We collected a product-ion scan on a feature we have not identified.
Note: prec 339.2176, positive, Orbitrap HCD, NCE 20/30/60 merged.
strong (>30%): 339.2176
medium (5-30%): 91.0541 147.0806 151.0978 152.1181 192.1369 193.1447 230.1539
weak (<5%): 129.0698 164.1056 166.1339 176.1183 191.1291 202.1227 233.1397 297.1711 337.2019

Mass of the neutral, [M+H]+ basis: 339.2176 - 1.0073 = 338.2103 Da
12 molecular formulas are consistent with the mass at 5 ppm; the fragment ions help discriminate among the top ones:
C20H26N4O -1.0 ppm, 100%
C13H23FN10 +3.6 ppm, 55%
C17H27FN4O2 -4.4 ppm, 93%
Final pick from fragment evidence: C20H26N4O, at -1.0 ppm, RDBE 10.
How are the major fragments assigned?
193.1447 C10H17N4+, loss of C10H10O
192.1369 C10H16N4+, loss of C10H11O
152.1181 C8H14N3+, loss of C12H13NO
151.0978 C7H11N4+, loss of C13H16O
147.0806 C10H11O+, loss of C10H16N4
Give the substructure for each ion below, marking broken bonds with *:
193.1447 *Nc1c(C)nc(N2CCCC2)nc1C
192.1369 *Nc1c(C)nc(N2CCCC2)nc1C
147.0806 *C(=O)CCCc1ccccc1
It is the C20H26N4O compound drawn as Cc1nc(N2CCCC2)nc(C)c1NC(=O)CCCc1ccccc1.
